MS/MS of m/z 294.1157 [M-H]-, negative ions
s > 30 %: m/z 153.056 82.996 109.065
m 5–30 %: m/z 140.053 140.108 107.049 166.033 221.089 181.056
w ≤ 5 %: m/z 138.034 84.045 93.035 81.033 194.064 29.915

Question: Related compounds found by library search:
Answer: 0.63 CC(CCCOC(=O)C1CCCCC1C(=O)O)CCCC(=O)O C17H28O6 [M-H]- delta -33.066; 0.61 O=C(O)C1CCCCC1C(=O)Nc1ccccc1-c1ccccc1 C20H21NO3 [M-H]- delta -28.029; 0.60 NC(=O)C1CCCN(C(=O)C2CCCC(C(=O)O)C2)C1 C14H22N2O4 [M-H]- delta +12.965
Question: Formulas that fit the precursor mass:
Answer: C16H14FN5 (-1.2 ppm), C15H21NO3S (-4.2 ppm), C10H18F5NO3 (+7.8 ppm), C6H17F4N7S (+9.3 ppm); 25 CHNOPSFCl formulas within 10 ppm
Question: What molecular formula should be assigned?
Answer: C15H21NO3S
Question: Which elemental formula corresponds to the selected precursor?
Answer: C15H20NO3S-
Question: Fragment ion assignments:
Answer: 181.056 C9H11NOS-, 166.033 C8H8NOS-, 153.056 C8H9O3-, 140.108 C8H14NO-, 140.053 C7H10NS-, 109.065 C7H9O-, 107.049 C7H7O-, 82.996 C4H3S-
Question: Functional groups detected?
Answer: carboxylic acid; amide; thiophene
Question: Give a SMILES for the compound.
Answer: CC(c1cccs1)N(C)C(=O)C1CCCC(C(=O)O)C1
Question: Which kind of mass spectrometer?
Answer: Bruker timsTOF Pro 2
Question: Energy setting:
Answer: 40 eV
Question: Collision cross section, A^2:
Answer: 189.9
